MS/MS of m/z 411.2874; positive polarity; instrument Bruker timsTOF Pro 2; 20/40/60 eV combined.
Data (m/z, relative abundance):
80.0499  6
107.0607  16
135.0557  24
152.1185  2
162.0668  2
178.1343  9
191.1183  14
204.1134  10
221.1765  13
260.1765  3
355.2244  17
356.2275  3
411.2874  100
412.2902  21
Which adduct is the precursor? [M+H]+. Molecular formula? C23H34N6O. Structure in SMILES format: C1CN(c2cc(C)nc(C(C)C)n2)CCN1C(=O)c1cnn(C(C)CC)c1C1CC1.
